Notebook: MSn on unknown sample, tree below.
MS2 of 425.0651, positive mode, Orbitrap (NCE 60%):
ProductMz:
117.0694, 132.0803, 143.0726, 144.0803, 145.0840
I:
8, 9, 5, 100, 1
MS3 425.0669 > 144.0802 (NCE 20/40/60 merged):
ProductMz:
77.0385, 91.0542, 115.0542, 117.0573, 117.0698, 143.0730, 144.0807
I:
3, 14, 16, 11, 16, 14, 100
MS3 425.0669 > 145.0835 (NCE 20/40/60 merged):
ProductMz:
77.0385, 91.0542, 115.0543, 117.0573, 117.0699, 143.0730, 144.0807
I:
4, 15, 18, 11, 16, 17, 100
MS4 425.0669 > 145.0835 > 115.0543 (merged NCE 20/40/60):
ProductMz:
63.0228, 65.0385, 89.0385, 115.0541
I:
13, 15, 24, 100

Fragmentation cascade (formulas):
C18H21N2O4S3+ -(C8H11NO4S3)-> C10H10N+
Adduct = [M+H]+
Formula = C18H20N2O4S3
Smiles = O=S1(=O)CC(NCCc2c[nH]c3ccccc23)C(S(=O)(=O)c2cccs2)C1
